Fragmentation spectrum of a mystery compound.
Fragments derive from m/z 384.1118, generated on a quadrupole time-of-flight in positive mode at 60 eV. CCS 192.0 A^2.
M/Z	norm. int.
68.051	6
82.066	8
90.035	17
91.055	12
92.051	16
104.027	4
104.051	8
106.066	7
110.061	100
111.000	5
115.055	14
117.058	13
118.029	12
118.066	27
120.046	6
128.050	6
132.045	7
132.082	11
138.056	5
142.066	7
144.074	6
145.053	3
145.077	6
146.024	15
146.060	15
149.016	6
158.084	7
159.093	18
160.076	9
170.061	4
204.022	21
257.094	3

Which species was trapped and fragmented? [M+H]+. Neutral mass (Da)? 383.1037. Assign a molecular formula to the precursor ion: C20H19ClN3O3+. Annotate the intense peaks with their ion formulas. 118.066 C8H8N+, 110.061 C6H8NO+, 90.035 C6H4N+. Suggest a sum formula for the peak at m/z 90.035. C6H4N+. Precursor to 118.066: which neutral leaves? C12H11ClN2O3. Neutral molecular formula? C20H18ClN3O3. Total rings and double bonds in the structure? 13. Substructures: amide, benzene ring, aryl chloride. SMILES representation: c1(C)noc(C)c1CC(=O)Nc1cccc(C(=O)Nc2cccc(Cl)c2)c1.
